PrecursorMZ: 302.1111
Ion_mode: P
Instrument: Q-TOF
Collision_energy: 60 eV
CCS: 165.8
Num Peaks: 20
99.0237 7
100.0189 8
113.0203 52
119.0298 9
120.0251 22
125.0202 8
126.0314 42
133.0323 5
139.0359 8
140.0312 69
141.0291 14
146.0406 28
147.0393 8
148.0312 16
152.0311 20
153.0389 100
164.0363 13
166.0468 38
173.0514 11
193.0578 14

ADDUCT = [M+H]+
FORMULA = C16H13F2N3O
SMILES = Cc1ccn(Cc2ccn(-c3ccc(F)cc3F)n2)c(=O)c1
NAME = 1-{[1-(2,4-difluorophenyl)-1H-pyrazol-3-yl]methyl}-4-methyl-1,2-dihydropyridin-2-one
